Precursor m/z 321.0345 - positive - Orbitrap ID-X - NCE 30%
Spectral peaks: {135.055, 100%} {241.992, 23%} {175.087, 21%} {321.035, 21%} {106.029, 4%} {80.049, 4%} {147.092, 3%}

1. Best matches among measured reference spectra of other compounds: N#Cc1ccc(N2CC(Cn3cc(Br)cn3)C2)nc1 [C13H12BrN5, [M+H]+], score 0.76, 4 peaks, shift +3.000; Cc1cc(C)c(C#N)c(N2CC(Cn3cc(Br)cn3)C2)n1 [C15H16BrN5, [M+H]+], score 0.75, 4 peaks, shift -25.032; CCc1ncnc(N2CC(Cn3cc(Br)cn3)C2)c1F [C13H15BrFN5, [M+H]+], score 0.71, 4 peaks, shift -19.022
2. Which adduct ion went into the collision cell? [M+H]+
3. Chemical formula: C13H13BrN4O
4. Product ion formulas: 241.992 C8H9BrN3O+; 175.087 C10H11N2O+; 147.092 C9H11N2+; 135.055 C7H7N2O+; 106.029 C6H4NO+; 80.049 C5H6N+
5. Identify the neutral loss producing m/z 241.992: C5H5N
6. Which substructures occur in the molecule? amide, pyridine, pyrazole, aryl bromide
7. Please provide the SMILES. C(=O)(c1ccncc1)N1CC(Cn2cc(Br)cn2)C1
